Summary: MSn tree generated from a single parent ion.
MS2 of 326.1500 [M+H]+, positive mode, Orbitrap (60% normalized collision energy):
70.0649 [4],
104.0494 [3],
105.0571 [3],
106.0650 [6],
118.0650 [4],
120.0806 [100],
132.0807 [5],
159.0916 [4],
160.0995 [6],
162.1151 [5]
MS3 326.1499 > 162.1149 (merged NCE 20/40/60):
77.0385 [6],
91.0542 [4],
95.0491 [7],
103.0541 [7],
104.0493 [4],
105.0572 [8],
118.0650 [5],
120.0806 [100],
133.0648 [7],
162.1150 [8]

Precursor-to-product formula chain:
C18H20N3O3+ -(C8H6NO3)-> C10H14N2+
Question: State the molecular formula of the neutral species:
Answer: C18H19N3O3
Question: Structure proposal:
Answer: N#CCOc1coc(CN2CCN(c3ccccc3)CC2)cc1=O
